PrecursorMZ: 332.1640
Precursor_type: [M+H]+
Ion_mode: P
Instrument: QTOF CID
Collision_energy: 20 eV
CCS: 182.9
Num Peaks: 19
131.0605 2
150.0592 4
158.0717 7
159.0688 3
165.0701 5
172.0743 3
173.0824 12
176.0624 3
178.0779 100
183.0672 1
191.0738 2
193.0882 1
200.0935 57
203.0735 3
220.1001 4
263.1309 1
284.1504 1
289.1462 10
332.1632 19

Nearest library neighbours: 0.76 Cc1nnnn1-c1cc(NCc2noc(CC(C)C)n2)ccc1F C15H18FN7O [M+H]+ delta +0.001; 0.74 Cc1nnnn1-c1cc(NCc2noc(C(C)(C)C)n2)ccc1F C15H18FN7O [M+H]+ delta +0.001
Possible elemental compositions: C14H22F5NO2 (-1.0 ppm), C15H18FN7O (+3.1 ppm), C11H27Cl2N5O2 (+7.7 ppm), C10H27ClN5O3P (+8.2 ppm); 44 CHNOPSFCl formulas within 10 ppm
What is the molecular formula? C15H18FN7O
Formula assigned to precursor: C15H19FN7O+
What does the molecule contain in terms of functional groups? aniline nitrogen; benzene ring; aryl fluoride
Candidate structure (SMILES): CCCCc1nc(CNc2ccc(F)c(-n3nnnc3C)c2)no1
